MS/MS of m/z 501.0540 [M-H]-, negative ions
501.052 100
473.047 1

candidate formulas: C24H15ClN6O3S (-0.4 ppm), C20H16FN6O5PS (-2.3 ppm), C27H8F2N6O3 (-2.6 ppm), C15H13F6N6O5P (+4.7 ppm); 298 CHNOPSFCl formulas within 5 ppm
formula: C24H15ClN6O3S
rdbe: 20
smiles: O=c1c(N=Nc2ccc(Cl)c([N+](=O)[O-])c2)c(-c2ccccc2)[nH]n1-c1nc(-c2ccccc2)cs1
instrument: Orbitrap ID-X
collision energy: NCE 20
